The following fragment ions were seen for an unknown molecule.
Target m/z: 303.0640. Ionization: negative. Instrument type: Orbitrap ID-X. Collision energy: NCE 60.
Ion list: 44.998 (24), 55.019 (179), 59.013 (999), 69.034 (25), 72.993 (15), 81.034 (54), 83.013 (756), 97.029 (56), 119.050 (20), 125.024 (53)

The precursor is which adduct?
[M+Cl]-
What's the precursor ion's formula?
C13H16ClO6-
Base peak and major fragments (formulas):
83.013 C4H3O2-; 59.013 C2H3O2-; 55.019 C3H3O-
Write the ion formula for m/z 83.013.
C4H3O2-
Interpret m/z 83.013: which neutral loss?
C9H13ClO4
Can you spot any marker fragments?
59.013 = acetate or sugar cross-ring ion
Elemental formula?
C13H16O6
What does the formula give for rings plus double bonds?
6
What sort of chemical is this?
Gamma butyrolactones
Q: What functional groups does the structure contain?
lactone; alcohol; benzene ring
What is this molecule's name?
(4R,5S)-4-hydroxy-5-[(1S,2R,3R)-1,2,3-trihydroxy-3-phenylpropyl]oxolan-2-one
Can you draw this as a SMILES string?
C(O)(C(O)C(O)c1ccccc1)C1OC(=O)CC1O
